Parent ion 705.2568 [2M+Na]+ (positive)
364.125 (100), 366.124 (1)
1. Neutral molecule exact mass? 341.1340
2. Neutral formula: C19H17F2N3O
3. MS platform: Bruker timsTOF Pro 2
4. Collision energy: 40 eV
5. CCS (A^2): 263.6
